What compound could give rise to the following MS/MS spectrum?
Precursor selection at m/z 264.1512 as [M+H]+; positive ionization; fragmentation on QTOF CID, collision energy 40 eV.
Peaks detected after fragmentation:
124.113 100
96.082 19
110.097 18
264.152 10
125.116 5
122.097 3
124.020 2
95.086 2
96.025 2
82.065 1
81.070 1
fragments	124.113 C8H14N+; 110.097 C7H12N+; 96.082 C6H10N+
formula	C14H18FN3O
rdbe	7
groups	amide; tertiary amine; pyridine; pyrrolidine; aryl fluoride
smiles	O=C(NCC12CCCN1CCC2)c1cncc(F)c1
